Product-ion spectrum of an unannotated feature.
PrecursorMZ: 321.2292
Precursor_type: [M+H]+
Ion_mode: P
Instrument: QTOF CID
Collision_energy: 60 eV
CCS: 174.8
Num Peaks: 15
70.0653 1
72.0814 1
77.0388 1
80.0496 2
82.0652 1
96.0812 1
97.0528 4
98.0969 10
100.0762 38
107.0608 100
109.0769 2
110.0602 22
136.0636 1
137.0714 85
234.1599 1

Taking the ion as [M+H]+, the neutral mass is 321.2292 - 1.0073 = 320.2219 Da.
12 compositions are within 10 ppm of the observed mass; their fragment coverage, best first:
C17H28N4O2 +2.2 ppm, 100%
C10H28N10S 0.0 ppm, 63%
C12H29ClN8 +4.8 ppm, 52%
Highest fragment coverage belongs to C17H28N4O2, which deviates by +2.2 ppm and has RDBE 6.
Explained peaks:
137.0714 C7H9N2O+, loss of C10H20N2O
110.0602 C6H8NO+, loss of C11H21N3O
107.0608 C6H7N2+, loss of C11H22N2O2
100.0762 C5H10NO+, loss of C12H19N3O; methylene-morpholinium
98.0969 C6H12N+, loss of C11H17N3O2
Best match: C1CCN(Cc2n[nH]c3c2COCC3)CC1CN1CCOCC1 [C17H28N4O2]
